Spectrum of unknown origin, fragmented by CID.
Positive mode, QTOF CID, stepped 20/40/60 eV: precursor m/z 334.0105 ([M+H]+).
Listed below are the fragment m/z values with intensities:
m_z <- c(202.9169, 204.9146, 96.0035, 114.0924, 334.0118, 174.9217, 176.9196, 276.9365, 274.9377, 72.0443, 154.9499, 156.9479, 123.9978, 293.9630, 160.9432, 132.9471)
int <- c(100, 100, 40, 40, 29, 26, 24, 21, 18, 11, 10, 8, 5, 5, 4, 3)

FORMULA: C12H16BrNO3S
RDBE: 5
GROUPS: amide; benzene ring; aryl bromide
SMILES: CC(C)NC(=O)CCS(=O)(=O)c1cccc(Br)c1
